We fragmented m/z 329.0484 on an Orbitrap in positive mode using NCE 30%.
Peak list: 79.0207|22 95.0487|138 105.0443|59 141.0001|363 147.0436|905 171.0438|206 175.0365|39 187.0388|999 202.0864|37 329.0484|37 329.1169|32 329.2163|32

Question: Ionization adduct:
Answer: [M+H]+
Question: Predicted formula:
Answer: C17H12O5S
Question: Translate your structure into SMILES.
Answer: O=C(CS(=O)(=O)c1ccccc1)c1cc2ccccc2oc1=O
